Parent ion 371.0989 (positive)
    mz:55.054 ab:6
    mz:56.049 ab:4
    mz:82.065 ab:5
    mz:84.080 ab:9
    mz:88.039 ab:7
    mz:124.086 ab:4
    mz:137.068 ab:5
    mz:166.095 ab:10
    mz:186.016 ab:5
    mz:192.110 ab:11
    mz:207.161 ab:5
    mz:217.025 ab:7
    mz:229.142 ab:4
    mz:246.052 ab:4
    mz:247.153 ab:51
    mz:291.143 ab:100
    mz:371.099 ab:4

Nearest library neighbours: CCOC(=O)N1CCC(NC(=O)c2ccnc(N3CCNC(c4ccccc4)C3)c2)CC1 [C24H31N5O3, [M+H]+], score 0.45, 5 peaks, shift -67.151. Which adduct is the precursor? [M+Na]+. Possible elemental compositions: C10H22FN2O8P (-0.3 ppm), C13H13FN8O3 (+0.6 ppm), C19H19F2O2P (+1.7 ppm), C12H20N4O6S (-1.9 ppm), C12H26ClFN2O2S2 (-3.3 ppm); 53 CHNOPSFCl formulas within 5 ppm. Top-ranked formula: C12H20N4O6S. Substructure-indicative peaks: 84.080 = tetrahydropyridinium (piperidine type). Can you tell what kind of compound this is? Organic acids and derivatives / Carboxylic acids and derivatives. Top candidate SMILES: O=C(NC1CCNCC1)C1CCC2CN1C(=O)N2OS(=O)(=O)O. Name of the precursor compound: Relebactam. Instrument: Orbitrap ID-X. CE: merged NCE 20/30/60.
